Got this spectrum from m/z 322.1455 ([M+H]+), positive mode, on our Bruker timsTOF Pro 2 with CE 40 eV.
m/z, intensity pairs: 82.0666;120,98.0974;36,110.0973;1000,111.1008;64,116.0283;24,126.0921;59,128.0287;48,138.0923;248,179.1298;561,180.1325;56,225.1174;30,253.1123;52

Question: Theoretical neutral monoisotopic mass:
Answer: 321.1372
Question: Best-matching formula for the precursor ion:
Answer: C13H20N7OS+
Question: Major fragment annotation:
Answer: 253.1123 C11H17N4OS+; 179.1298 C9H15N4+; 138.0923 C8H12NO+; 128.0287 C4H6N3S+; 126.0921 C7H12NO+; 110.0973 C7H12N+; 98.0974 C6H12N+; 82.0666 C5H8N+
Question: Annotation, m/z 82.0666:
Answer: C5H8N+
Question: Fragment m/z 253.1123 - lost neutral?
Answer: C2H3N3
Question: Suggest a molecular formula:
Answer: C13H19N7OS
Question: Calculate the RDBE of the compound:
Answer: 8
Question: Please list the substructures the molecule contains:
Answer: amide, tertiary amine, piperidine
Question: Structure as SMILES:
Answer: Cc1nnc(NC(=O)CN2CCCCC2Cn2cncn2)s1
